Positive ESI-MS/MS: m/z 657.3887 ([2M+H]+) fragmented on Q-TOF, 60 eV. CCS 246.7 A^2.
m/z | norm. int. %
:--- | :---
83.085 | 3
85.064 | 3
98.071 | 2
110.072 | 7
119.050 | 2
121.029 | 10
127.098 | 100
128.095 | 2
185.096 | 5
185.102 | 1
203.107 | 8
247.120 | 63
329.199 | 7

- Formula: C18H24N4O2
- What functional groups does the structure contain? amide; benzene ring
- What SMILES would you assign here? Cc1nnc(CNC(=O)c2ccccc2OC2CCCCC2)n1C
